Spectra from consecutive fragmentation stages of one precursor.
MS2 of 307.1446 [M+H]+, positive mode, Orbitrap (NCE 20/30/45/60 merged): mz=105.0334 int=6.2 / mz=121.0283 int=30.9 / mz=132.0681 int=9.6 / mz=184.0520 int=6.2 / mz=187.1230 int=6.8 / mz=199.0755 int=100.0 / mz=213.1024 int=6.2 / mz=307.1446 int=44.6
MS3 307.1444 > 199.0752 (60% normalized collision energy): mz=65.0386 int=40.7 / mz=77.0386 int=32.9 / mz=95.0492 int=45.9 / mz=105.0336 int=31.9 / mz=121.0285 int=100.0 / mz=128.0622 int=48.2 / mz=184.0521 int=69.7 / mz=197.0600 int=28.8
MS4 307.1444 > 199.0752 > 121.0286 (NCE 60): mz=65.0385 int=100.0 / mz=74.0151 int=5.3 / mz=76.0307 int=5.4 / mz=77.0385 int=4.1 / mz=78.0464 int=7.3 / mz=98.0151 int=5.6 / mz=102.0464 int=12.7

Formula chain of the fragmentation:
C19H19N2O2+ -(C6H8N2)-> C13H11O2+ -(C6H6)-> C7H5O2+
1. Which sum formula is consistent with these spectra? C19H18N2O2
2. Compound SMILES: Nc1ccccc1NC1=C2C(=O)c3ccccc3OC2CCC1
